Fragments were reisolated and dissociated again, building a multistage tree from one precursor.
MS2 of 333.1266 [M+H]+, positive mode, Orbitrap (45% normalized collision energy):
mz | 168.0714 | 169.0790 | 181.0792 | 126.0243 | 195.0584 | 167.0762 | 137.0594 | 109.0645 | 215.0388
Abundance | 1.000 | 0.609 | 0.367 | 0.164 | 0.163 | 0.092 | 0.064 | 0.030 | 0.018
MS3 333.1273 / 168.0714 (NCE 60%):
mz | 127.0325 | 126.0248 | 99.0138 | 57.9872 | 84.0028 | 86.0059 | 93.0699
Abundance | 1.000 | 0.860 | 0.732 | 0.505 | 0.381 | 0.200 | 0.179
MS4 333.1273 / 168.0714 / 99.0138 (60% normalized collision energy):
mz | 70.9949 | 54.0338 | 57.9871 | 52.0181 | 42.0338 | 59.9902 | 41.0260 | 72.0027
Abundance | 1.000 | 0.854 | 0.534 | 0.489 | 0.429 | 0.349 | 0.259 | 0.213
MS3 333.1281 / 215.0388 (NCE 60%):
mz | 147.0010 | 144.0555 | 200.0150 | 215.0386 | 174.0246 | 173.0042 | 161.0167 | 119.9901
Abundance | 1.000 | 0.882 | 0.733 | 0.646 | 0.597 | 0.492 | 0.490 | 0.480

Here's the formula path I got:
C17H21N2O3S+, minus C9H9O3 gives C8H12N2S+, minus C4H7N gives C4H5NS+
formula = C17H20N2O3S
smiles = COc1ccc(OCC(=O)Nc2nc3c(s2)CC(C)CC3)cc1
name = 2-(4-methoxyphenoxy)-N-(6-methyl-4,5,6,7-tetrahydro-1,3-benzothiazol-2-yl)acetamide
